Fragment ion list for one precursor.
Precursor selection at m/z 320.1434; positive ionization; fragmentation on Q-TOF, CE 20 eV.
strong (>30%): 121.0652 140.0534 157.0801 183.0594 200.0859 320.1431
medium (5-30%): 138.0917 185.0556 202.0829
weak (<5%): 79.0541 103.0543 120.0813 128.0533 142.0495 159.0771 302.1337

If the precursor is [M+H]+, then M = 320.1434 - 1.0073 = 319.1361 Da.
Elemental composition C16H21N3O2S (+2.1 ppm, RDBE 8), picked from 43 formulas within 10 ppm.
Explaining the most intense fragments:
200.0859 C8H14N3OS+, loss of C8H8O
183.0594 C8H11N2OS+, loss of C8H11NO
157.0801 C7H13N2S+, loss of C9H9NO2
140.0534 C7H10NS+, loss of C9H12N2O2
121.0652 C8H9O+, loss of C8H13N3OS
Matched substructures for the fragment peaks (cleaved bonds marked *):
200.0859 *NC(=O)NCCc1sc(C)nc1C
183.0594 *C(=O)NCCc1sc(C)nc1C
157.0801 *NCCc1sc(C)nc1C
140.0534 *CCc1sc(C)nc1C
Spectrum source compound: Cc1nc(C)c(CCNC(=O)NC(CO)c2ccccc2)s1, C16H21N3O2S.
